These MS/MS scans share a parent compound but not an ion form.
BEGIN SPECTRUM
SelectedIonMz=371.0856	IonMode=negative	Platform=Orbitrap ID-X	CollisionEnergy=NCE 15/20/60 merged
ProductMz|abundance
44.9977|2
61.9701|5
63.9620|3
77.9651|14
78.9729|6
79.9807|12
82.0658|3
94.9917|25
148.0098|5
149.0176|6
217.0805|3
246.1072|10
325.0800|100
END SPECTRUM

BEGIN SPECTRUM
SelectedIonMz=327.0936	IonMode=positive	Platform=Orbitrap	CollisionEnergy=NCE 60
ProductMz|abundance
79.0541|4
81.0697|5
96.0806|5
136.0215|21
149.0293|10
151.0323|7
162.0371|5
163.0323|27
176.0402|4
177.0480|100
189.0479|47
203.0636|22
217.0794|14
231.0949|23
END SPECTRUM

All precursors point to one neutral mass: 326.0874 from 371.0856 as [M+HCOO]-, 326.0863 from 327.0936 as [M+H]+.
Q: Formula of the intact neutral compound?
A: C13H18N4O2S2
Q: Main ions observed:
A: from the [M+HCOO]- precursor, 325.0800 C13H17N4O2S2-, 246.1072 C13H16N3S-, 94.9917 H3N2O2S-, 79.9807 H2NO2S-, 77.9651 NO2S-
Q: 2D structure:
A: NS(=O)(=O)NCC1CCCN(c2nc3ccccc3s2)C1
